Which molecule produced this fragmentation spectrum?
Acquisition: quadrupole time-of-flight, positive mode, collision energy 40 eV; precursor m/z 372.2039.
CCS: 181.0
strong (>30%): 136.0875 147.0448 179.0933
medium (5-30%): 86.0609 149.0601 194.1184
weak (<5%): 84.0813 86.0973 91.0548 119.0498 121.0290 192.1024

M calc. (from [M+H]+): 372.2039 - 1.0073 = 371.1966 Da
Mass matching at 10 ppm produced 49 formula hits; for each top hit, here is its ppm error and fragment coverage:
C16H26FN5O4 -0.7 ppm, 100%
C17H30N3O4P -2.1 ppm, 100%
C19H25N5O3 +2.4 ppm, 100%
C14H26ClN9O +4.7 ppm, 100%
C13H26N9O2P +5.2 ppm, 100%
Rather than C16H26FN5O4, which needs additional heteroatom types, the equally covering C19H25N5O3 is selected (+2.4 ppm, RDBE 10).
Here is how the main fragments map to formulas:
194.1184 C11H16NO2+, loss of C8H10N4O
179.0933 C8H11N4O+, loss of C11H15NO2
149.0601 C9H9O2+, loss of C10H17N5O
147.0448 C9H7O2+, loss of C10H19N5O
136.0875 C7H10N3+, loss of C12H16N2O3
86.0609 C4H8NO+, loss of C15H18N4O2
Compound: CCN(CC1COc2ccccc2O1)C(=O)NC1CCCn2nc(C)nc21; Formula: C19H25N5O3
